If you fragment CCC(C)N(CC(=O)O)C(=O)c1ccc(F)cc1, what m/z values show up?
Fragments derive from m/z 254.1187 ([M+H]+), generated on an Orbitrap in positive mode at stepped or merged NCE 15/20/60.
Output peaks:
- dominant [above 30% of base peak]: 86.096, 113.039, 123.024
- intermediate [5-30%]: 198.056, 254.119
- minor [below 5%]: 95.029
